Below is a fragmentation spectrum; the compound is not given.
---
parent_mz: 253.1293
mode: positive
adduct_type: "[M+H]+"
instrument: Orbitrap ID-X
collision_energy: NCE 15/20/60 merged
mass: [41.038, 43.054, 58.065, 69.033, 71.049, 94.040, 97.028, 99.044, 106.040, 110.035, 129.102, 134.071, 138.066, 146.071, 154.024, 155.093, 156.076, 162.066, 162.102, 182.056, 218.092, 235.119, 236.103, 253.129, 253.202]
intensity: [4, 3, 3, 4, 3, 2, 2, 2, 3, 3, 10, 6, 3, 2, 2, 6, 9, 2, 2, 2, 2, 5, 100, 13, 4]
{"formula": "C11H16N4O3", "groups": "amide; pyrazole", "smiles": "CCn1cc(NC(=O)C2CCOC2)c(C(N)=O)n1"}
